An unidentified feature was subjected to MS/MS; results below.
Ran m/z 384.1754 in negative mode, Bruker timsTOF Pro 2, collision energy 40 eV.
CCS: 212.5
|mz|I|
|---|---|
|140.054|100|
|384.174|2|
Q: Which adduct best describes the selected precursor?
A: [M-H]-
Q: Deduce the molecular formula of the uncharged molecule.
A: C21H27N3O2S
Q: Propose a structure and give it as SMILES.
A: CC1CCN(C(=O)c2ccc(NC(=O)c3cnc(C(C)(C)C)s3)cc2)CC1
